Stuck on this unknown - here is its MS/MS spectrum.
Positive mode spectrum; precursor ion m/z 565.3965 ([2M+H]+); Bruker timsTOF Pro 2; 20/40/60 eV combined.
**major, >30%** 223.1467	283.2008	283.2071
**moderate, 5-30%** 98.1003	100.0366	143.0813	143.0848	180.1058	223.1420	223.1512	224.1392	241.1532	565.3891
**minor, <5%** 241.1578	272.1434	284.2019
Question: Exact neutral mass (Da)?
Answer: 282.1943
Question: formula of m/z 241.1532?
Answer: C12H21N2O3+
Question: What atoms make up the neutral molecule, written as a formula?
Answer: C15H26N2O3
Question: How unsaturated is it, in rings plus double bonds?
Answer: 4
Question: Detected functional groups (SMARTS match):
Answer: amide, lactam
Question: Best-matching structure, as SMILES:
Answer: CC(C)OC1CCC(NC(=O)C2CC(=O)N(C)C2)CC1
